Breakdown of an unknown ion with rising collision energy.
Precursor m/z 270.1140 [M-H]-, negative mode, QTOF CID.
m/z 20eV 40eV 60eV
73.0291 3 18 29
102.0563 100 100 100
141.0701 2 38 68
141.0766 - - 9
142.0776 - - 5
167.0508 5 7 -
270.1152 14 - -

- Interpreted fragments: 141.0701 C11H9-; 102.0563 C4H8NO2-; 73.0291 C3H5O2-
- what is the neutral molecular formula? C16H17NO3
- Any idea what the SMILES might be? CC(CNC(=O)Cc1cccc2ccccc12)C(=O)O
- Identify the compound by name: 2-methyl-3-[2-(naphthalen-1-yl)acetamido]propanoic acid
